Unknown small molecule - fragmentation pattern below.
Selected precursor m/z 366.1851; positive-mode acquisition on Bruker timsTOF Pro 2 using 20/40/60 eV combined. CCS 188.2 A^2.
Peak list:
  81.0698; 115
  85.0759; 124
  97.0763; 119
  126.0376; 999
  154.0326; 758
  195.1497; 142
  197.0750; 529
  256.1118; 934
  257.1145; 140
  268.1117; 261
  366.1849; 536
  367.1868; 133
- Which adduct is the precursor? [M+H]+
- Anyone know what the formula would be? C18H27N3O3S
- Tentative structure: CCCc1ncc(C(=O)N2CCN(C(C)=O)C3(CCOCC3)CC2)s1
